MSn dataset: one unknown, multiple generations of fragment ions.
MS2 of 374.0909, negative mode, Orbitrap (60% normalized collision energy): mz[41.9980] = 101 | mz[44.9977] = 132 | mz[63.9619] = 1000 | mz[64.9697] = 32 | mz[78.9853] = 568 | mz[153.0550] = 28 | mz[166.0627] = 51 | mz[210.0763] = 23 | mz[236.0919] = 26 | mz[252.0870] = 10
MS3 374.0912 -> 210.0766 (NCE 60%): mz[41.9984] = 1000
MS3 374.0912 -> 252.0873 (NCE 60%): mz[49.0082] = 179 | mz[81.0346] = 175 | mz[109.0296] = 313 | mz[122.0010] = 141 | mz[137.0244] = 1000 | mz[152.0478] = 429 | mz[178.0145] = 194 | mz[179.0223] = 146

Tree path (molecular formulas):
C15H20NO8S- -(C5H8O4S)-> C10H12NO4-
Ion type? [M+HCOO]-. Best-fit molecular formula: C14H19NO6S. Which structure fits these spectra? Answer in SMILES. COc1cc(C(=O)NC2CCS(=O)(=O)C2)cc(OC)c1OC.
